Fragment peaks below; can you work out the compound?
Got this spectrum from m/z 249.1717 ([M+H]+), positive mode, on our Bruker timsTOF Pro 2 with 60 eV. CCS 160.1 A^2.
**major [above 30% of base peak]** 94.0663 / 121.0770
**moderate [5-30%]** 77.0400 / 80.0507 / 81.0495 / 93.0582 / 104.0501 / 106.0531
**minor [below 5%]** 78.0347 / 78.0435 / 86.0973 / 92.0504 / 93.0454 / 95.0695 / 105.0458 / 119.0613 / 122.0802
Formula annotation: C13H20N4O
Which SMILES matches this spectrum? C(=O)(NC1CCc2cn[nH]c2C1)N1CCCC1C
